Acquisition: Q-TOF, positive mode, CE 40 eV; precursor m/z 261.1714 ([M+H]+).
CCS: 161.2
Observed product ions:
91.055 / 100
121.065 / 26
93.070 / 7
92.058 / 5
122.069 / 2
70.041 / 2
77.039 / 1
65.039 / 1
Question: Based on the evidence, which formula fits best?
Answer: C14H20N4O
Question: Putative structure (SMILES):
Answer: c1(CNCc2ccccc2OC)ncnn1C(C)C
